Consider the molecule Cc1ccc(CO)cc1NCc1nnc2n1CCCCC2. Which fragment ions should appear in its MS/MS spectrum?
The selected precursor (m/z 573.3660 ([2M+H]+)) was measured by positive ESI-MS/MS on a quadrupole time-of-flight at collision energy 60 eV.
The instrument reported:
96.055 ... 3 (C4H6N3+)
132.080 ... 15 (C9H10N+)
138.103 ... 100 (C7H12N3+)
150.092 ... 12 (C9H12NO+)
150.104 ... 50 (C8H12N3+)
269.176 ... 86 (C16H21N4+)
287.190 ... 2
Collision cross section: 230.2
